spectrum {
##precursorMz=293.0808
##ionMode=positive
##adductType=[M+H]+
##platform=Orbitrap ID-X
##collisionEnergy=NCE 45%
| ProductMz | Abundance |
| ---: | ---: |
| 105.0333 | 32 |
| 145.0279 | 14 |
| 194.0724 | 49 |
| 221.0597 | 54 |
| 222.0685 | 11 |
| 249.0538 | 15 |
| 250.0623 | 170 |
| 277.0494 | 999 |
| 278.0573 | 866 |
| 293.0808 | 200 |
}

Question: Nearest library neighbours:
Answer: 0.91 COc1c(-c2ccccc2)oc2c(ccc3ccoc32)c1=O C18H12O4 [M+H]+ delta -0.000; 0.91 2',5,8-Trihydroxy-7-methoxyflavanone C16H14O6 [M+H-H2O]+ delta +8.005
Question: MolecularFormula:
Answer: C18H12O4
Question: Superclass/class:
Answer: Flavonoids
Question: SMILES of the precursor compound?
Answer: c1coc2ccc3c(=O)c(OC)c(-c4ccccc4)oc3c12
Question: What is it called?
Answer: Karanjin
